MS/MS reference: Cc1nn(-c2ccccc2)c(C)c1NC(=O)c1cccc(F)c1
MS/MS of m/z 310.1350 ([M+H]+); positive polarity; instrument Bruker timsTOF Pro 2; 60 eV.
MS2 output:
> 30 %: 95.0299 [C6H4F+] | 5–30 %: 123.0249 [C7H4FO+], 75.0232 [C6H3+], 77.0389 [C6H5+], 74.0154, 118.0658 | ≤ 5 %: 130.0657
CCS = 178.2
